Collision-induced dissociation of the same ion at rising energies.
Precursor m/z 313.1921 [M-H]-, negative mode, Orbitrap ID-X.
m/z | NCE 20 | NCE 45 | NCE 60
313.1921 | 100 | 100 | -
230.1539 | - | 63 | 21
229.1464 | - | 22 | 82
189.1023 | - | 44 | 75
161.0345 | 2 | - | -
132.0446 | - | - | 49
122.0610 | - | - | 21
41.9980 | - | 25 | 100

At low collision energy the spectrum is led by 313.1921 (C19H25N2O2-); at high energy, 41.9980 (CNO-) takes over.
fragments: 230.1539 C15H20NO-; 229.1464 C15H19NO-; 189.1023 C11H13N2O-; 132.0446 C8H6NO-; 122.0610 C7H8NO-; 41.9980 CNO-
formula: C19H26N2O2
smiles: O=C(CCC1CCCC1)Nc1ccc(CC(=O)NC2CC2)cc1
